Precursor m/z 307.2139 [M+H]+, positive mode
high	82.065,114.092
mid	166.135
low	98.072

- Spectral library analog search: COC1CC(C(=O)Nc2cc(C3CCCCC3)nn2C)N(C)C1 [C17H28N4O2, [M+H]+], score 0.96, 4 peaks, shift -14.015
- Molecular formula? C16H26N4O2
- PRECURSOR_FORMULA: C16H27N4O2+
- Identify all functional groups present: amide, methoxy, tertiary amine, pyrrolidine, pyrazole
- Compound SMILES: C(=O)(Nc1cc(C2CCCC2)nn1C)C1CC(OC)CN1C
- Instrument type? Bruker timsTOF Pro 2
- Energy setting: 40 eV
- Collision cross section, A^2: 179.9
